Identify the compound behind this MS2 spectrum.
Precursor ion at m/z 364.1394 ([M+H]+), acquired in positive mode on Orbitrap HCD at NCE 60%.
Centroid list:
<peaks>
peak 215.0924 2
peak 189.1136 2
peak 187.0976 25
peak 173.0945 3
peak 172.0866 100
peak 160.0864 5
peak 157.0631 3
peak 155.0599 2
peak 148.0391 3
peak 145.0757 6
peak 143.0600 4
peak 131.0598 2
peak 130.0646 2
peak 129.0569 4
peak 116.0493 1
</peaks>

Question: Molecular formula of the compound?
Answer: C19H17N5O3
Question: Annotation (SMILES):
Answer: Cn1nc(-c2cccnc2)cc1CNC(=O)Cn1c(=O)oc2ccccc21
